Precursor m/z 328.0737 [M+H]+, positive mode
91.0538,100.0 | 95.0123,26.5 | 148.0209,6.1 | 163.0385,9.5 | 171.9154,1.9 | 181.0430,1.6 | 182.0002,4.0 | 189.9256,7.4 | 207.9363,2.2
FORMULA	C18H14ClNO3
SMILES	O=C(Nc1cc(Cl)ccc1OCc1ccccc1)c1ccco1
INSTRUMENT	Orbitrap ID-X
COLLISION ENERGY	30% (normalized)
